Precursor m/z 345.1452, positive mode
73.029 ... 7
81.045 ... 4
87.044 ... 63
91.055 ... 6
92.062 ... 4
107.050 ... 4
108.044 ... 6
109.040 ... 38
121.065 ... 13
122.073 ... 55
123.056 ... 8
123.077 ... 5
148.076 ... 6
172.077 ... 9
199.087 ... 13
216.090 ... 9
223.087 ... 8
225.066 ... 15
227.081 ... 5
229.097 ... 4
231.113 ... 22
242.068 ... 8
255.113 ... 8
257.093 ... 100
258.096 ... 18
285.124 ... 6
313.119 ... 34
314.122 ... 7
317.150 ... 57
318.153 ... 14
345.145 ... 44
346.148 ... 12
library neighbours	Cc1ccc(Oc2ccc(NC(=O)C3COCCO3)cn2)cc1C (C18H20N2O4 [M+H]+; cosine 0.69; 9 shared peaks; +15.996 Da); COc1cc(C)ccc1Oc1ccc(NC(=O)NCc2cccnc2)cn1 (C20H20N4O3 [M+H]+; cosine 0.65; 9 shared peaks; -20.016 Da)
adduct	[M+H]+
formula	C18H20N2O5
neutral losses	CO (carbon monoxide) to 317.150, CH4O (methanol) to 313.119
groups	amide, methoxy, benzene ring, pyridine
smiles	COc1cc(C)ccc1Oc1ccc(NC(=O)C2COCCO2)cn1
instrument	Bruker timsTOF Pro 2
collision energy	40 eV
ccs	188.9
